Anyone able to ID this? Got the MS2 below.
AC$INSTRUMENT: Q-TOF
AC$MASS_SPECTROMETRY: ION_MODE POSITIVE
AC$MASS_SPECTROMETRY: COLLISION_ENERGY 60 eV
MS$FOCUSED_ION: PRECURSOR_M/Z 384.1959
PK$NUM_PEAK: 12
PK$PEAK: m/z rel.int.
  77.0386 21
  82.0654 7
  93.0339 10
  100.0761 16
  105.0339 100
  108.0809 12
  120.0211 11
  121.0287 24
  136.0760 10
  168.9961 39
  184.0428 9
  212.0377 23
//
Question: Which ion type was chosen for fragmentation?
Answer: [M+H]+
Question: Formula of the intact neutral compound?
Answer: C18H29N3O4S
Question: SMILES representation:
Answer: CC(C)CN1CCOC(CNC(=O)c2cccc(S(=O)(=O)N(C)C)c2)C1
